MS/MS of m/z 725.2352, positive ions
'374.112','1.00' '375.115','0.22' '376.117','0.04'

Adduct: [2M+Na]+
Neutral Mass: 351.1219
Formula: C19H17N3O4
Smiles: c1ccc(N2CCC(N(C)C(=O)c3cc(-c4ccco4)on3)C2=O)cc1
Instrument: Bruker timsTOF Pro 2
Collision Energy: 40 eV
Ccs: 261.6
